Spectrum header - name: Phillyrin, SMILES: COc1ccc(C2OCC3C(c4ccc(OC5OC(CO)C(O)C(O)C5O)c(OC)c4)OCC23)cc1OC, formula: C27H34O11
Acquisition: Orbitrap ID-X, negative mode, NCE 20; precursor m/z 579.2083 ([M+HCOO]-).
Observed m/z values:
44.9978 77
71.0135 2
101.0239 3
113.0239 2
161.0451 11
207.0498 5
371.1478 100
